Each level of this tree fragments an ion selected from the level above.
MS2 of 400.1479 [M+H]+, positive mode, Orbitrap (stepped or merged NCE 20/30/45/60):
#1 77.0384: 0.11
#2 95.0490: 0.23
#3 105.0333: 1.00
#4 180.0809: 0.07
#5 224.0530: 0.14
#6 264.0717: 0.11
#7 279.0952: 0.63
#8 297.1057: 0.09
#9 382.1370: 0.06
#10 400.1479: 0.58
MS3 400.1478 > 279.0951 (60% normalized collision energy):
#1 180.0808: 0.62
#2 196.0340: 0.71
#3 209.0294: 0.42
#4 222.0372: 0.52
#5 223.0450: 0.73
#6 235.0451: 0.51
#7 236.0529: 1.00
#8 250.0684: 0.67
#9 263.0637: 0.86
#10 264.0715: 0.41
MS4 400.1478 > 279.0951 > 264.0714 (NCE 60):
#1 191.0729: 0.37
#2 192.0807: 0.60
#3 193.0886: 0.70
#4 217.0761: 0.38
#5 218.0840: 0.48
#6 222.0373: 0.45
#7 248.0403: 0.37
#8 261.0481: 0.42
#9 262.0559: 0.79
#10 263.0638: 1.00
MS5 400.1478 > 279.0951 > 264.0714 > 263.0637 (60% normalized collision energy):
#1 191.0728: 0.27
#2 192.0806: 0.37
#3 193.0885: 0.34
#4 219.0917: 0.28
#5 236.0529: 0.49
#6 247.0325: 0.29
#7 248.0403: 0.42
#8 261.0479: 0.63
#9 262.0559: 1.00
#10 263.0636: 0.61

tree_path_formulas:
C24H22N3OS+ -(C7H7NO)-> C17H15N2S+ -(CH3)-> C16H12N2S+ -(H)-> C16H11N2S+
{"formula": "C24H21N3OS", "smiles": "c1(NC(=O)c2ccccc2)cc(-c2sc(CC)nc2-c2cccc(C)c2)ccn1"}
